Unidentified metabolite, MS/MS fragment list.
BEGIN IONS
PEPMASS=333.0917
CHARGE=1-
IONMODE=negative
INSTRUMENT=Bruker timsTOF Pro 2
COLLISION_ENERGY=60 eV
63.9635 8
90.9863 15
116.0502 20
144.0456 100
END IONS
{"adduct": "[M-H]-", "formula": "C16H18N2O4S", "smiles": "CC1CCS(=O)(=O)CCN1C(=O)c1cccc2ccc(O)nc12"}
